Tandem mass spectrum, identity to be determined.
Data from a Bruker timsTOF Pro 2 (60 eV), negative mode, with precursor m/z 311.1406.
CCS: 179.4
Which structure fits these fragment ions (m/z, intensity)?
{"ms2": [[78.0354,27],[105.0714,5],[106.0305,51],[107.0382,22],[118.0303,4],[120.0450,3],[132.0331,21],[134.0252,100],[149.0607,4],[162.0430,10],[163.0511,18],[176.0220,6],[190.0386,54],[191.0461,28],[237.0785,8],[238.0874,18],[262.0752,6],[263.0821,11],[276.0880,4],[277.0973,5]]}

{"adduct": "[M-H]-", "formula": "C18H20N2O3", "smiles": "CNC(=O)c1cc(OC)ccc1NC(=O)c1cccc(C)c1C"}
